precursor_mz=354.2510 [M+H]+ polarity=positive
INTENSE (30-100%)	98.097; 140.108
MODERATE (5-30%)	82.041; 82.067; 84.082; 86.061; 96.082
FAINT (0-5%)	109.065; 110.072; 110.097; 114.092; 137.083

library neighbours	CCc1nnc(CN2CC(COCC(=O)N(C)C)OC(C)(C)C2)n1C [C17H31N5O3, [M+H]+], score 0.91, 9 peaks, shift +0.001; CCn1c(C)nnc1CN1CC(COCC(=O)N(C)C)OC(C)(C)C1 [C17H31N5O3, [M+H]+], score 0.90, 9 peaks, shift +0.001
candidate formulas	C15H36N3O4P (-1.8 ppm), C17H31N5O3 (+2.9 ppm), C16H35NO7 (+6.7 ppm), C17H34ClF2N3 (+7.9 ppm); 16 CHNOPSFCl formulas within 10 ppm
formula	C17H31N5O3
smiles	CC(C)n1ncnc1CN1CC(COCC(=O)N(C)C)OC(C)(C)C1
instrument	Bruker timsTOF Pro 2
collision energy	60 eV
ccs	184.2
